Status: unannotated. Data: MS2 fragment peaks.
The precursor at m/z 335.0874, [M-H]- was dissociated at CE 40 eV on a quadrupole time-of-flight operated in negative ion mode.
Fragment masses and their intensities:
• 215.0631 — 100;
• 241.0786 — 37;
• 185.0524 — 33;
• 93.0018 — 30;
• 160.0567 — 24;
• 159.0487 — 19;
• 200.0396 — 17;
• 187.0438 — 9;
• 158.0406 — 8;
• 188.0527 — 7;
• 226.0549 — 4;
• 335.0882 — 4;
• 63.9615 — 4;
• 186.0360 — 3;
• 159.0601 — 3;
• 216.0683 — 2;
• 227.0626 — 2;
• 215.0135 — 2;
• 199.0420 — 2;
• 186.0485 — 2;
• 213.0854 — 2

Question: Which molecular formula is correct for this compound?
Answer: C16H17FN2O3S
Question: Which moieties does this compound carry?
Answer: amide; sulfone; benzene ring; aryl fluoride
Question: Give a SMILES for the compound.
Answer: CCS(=O)(=O)C1CN(C(=O)c2c[nH]cc2-c2ccc(F)cc2)C1
Question: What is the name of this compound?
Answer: 3-[3-(ethanesulfonyl)azetidine-1-carbonyl]-4-(4-fluorophenyl)-1H-pyrrole
